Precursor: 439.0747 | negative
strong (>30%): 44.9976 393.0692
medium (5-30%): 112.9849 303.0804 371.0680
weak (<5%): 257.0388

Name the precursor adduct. [M+HCOO]-. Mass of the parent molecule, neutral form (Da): 394.0763. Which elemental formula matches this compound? C19H14F4N2OS. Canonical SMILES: O=C(NCCc1csc(-c2ccc(C(F)(F)F)cc2)n1)c1ccc(F)cc1. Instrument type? Orbitrap ID-X. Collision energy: NCE 15.
